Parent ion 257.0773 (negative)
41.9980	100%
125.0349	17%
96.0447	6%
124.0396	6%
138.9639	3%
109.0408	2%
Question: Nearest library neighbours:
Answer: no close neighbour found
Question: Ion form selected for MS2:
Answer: [M-H]-
Question: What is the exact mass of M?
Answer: 258.0852
Question: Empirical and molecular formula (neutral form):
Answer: C10H14N2O6
Question: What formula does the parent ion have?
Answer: C10H13N2O6-
Question: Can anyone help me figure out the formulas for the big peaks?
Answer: 125.0349 C5H5N2O2-, 124.0396 C6H6NO2-, 41.9980 CNO-
Question: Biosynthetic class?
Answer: Carbohydrates; Nucleosides
Question: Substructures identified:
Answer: alcohol, pyrimidine
Question: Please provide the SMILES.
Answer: Cc1cn(C2OC(CO)C(O)C2O)c(=O)[nH]c1=O
Question: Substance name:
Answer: 5-Methyluridine
Question: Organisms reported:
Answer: Ctenodiscus crispatus
Question: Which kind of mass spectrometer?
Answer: Orbitrap ID-X
Question: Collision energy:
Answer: NCE 60%
